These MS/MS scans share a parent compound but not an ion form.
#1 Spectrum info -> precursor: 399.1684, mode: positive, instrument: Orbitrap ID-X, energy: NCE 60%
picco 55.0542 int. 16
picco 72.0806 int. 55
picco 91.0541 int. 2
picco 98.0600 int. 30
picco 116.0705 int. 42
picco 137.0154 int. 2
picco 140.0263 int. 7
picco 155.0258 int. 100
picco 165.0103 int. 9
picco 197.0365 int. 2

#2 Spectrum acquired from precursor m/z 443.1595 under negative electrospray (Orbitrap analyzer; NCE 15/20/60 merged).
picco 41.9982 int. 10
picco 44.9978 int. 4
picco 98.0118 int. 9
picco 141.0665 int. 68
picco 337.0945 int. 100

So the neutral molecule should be 398.1611 from 399.1684 as [M+H]+, 398.1613 from 443.1595 as [M+HCOO]-.
formula: C19H27ClN2O5
fragments: from the [M+H]+ precursor, 155.0258 C8H8ClO+; 116.0705 C5H10NO2+; 98.0600 C5H8NO+; 72.0806 C4H10N+; 55.0542 C4H7+
smiles: CC(C)C(NC(=O)OC(C)C)C(=O)NC(CC(=O)OC)c1ccc(Cl)cc1
name: (S,S)-Valifenalate
